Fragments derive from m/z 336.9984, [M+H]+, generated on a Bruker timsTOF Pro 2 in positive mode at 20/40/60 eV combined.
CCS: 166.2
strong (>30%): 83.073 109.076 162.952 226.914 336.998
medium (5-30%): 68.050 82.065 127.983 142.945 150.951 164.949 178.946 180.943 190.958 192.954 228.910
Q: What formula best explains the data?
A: C12H11Cl2FN2O2S
Q: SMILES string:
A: N#CC1CCN(S(=O)(=O)c2ccc(Cl)c(F)c2Cl)CC1
